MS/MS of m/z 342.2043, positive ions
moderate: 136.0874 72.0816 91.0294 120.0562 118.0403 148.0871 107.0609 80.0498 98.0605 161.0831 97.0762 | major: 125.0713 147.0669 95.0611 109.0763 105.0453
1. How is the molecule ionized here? [M+H]+
2. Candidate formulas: C14H32FN3OS2 (-0.2 ppm), C17H23N7O (+1.8 ppm), C13H28FN3O6 (+2.4 ppm), C17H31N3S2 (+3.2 ppm), C16H28ClN5O (-3.6 ppm); 32 CHNOPSFCl formulas within 10 ppm
3. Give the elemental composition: C17H23N7O
4. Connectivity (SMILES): CCN1CCOC(CNc2nc(C)cc(C#N)n2)C1c1cnn(C)c1
5. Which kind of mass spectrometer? Bruker timsTOF Pro 2
6. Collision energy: 60 eV
7. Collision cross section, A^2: 183.4
